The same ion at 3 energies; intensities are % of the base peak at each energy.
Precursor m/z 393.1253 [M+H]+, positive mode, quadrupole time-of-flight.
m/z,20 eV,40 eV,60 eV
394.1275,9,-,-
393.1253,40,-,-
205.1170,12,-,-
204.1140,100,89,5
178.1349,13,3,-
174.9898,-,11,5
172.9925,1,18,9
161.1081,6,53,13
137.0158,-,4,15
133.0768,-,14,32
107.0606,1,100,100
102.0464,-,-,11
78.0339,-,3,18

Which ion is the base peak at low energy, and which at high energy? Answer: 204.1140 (C11H14N3O+) and 107.0606 (C6H7N2+), respectively.
Which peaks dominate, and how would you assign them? 204.1140 C11H14N3O+, 172.9925 C8H7Cl2+, 161.1081 C10H13N2+, 137.0158 C8H6Cl+, 133.0768 C8H9N2+, 107.0606 C6H7N2+, 102.0464 C8H6+, 78.0339 C5H4N+
Formula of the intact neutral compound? C19H22Cl2N4O
Inferred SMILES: CC(NC(=O)NC1CCN(c2ccccn2)CC1)c1ccc(Cl)c(Cl)c1
Title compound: 1-[1-(3,4-dichlorophenyl)ethyl]-3-[1-(pyridin-2-yl)piperidin-4-yl]urea
